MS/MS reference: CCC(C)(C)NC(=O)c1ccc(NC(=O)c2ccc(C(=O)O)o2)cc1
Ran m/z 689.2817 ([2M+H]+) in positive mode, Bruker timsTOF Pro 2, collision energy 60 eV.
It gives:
121.0292 10
138.0208 6
231.0810 9
232.0619 17 C12H10NO4+
245.0956 9
257.0586 35
258.0407 100 C13H8NO5+
259.0592 7
275.0710 24
276.0859 6
CCS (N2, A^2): 266.5
